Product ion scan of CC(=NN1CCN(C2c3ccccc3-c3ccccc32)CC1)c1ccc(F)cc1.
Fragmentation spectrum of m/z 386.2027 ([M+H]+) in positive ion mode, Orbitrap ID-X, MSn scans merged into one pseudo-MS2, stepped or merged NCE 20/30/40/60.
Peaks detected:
m/z 83.060, 5 = C4H7N2+ | 115.054, 11 = C9H7+ | 122.040, 4 = C7H5FN+ | 136.056, 4 = C8H7FN+ | 138.071, 11 = C8H9FN+ | 139.054, 9 = C11H7+ | 163.055, 5 = C13H7+ | 164.062, 20 | 165.070, 100 = C13H9+ | 220.125, 9 = C12H15FN3+ | 221.133, 6 = C17H17+ | 386.203, 5 = C25H25FN3+
